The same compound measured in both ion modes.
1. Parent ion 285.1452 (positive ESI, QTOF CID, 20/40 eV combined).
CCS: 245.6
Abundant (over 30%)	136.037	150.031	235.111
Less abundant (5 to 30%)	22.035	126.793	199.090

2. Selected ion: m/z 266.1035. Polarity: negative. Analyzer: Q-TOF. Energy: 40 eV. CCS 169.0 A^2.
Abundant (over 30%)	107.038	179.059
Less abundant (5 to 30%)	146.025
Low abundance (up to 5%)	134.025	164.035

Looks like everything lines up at 267.1114 from 285.1452 as [M+NH4]+; 267.1108 from 266.1035 as [M-H]- neutral.
Question: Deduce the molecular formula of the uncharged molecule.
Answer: C13H17NO5
Question: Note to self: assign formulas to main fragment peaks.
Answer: from the [M+NH4]+ precursor, 136.037 C7H6NO2+
Question: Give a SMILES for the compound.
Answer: COCC(=O)Nc1cc(C(=O)O)ccc1OC(C)C
